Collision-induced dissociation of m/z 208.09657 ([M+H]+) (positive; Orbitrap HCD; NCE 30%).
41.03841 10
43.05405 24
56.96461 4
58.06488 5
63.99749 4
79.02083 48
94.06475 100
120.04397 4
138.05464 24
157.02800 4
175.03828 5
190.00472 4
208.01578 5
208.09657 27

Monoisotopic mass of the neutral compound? 207.0895
Which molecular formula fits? C11H13NO3
What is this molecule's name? 4-(isobutyrylamino)benzoic acid
Predicted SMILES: CC(C)C(=O)Nc1ccc(C(=O)O)cc1
